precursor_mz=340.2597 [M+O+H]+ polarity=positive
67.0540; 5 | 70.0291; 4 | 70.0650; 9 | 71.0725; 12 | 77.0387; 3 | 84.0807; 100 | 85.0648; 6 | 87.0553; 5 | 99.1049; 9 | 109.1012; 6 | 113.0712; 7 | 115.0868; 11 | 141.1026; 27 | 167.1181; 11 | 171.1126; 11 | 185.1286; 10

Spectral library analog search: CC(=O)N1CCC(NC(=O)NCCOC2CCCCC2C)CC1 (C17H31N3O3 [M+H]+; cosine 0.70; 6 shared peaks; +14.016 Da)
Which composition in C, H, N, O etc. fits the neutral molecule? C18H33N3O2
Label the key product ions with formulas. 141.1026 C7H13N2O+, 84.0807 C5H10N+, 71.0725 C4H9N+
Proposed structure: N(C(=O)NC(C)CCN1CCCC1)C1CCOC2(CCCC2)C1
MS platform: Bruker timsTOF Pro 2
CE: 60 eV
Collision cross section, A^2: 191.4
